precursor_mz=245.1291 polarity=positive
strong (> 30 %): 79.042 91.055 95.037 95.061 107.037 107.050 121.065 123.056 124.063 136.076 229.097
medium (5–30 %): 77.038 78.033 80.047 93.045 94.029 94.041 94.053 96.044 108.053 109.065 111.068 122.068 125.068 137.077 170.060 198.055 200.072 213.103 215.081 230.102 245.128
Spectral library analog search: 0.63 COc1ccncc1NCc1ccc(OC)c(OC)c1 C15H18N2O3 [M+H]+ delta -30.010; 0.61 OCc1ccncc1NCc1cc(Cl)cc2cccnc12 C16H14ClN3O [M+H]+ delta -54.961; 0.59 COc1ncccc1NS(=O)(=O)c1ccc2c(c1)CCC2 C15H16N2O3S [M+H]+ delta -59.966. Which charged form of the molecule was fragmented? [M+H]+. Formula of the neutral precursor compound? C14H16N2O2. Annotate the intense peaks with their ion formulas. 136.076 C8H10NO+, 123.056 C6H7N2O+, 121.065 C8H9O+, 95.061 C5H7N2+, 79.042 C5H5N+. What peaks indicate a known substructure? 91.055 = benzyl/tropylium. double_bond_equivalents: 8. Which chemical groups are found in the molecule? methoxy; benzene ring; pyridine. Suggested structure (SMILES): COc1cccc(CNc2cnccc2OC)c1. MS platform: Bruker timsTOF Pro 2. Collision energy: 40 eV. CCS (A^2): 159.1.
